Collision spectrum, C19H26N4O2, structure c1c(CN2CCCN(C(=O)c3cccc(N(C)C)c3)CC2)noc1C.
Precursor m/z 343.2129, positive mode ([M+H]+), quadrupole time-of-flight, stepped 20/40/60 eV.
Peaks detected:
77.039 ... 110 | 79.055 ... 74 | 91.055 ... 73 | 92.057 ... 45 | 93.070 ... 33 | 103.055 ... 29 | 104.050 ... 44 | 105.058 ... 128 | 118.066 ... 28 | 120.081 ... 813 | 148.076 ... 1000 | 153.102 ... 20 | 174.092 ... 43 | 194.129 ... 21 | 203.118 ... 27 | 205.134 ... 167 | 217.134 ... 98 | 231.149 ... 21 | 260.176 ... 306 | 343.213 ... 463
